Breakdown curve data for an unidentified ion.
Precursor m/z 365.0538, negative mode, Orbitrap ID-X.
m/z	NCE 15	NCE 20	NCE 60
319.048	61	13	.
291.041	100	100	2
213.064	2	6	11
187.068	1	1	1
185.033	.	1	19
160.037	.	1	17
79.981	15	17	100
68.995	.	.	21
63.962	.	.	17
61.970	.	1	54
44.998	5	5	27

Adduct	[M+HCOO]-
Fragments	319.048 C11H10F3N4O2S-, 79.981 H2NO2S-, 68.995 CF3-, 63.962 O2S-, 61.970 NOS-
Formula	C11H11F3N4O2S
Smiles	NS(=O)(=O)CCc1cn(-c2ccccc2C(F)(F)F)nn1
